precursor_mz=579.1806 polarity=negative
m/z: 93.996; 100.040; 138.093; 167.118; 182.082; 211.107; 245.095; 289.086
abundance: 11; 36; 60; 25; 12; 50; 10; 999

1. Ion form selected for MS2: [2M-H]-
2. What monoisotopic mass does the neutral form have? 290.0936
3. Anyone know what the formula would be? C11H18N2O5S
4. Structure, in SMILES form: CS(=O)(=O)N1CCCC(C(=O)NC2(C(=O)O)CC2)C1
5. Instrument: Bruker timsTOF Pro 2
6. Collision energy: stepped 20/40/60 eV
7. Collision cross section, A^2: 228.3
